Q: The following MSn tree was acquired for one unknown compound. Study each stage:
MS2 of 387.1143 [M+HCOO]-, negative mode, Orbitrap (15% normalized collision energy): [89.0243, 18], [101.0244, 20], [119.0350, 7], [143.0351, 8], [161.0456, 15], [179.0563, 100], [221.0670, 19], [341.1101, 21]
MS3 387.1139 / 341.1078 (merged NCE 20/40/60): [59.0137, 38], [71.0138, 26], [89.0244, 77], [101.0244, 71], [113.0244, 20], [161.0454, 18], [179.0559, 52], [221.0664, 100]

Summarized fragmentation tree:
C13H23O13-, minus CH2O2 gives C12H21O11-
1. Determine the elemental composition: C12H22O11
2. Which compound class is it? Organic oxygen compounds / Organooxygen compounds
3. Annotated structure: OCC1OC(OCC2OC(O)C(O)C(O)C2O)C(O)C(O)C1O
4. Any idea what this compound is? melibiose
